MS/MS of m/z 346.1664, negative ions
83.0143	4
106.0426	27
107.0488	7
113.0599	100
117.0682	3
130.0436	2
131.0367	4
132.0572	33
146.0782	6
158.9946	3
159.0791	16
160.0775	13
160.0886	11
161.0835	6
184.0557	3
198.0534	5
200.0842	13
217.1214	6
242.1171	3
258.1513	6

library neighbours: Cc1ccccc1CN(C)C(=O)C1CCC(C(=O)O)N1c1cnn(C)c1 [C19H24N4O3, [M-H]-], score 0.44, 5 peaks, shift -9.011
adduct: [M-H]-
formula: C19H25NO5
rdbe: 8
name: 2-{4-[1-(3-methoxyphenyl)cyclopentanecarbonyl]morpholin-2-yl}acetic acid
smiles: COc1cccc(C2(C(=O)N3CCOC(CC(=O)O)C3)CCCC2)c1
instrument: Bruker timsTOF Pro 2
collision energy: 60 eV
ccs: 180.1
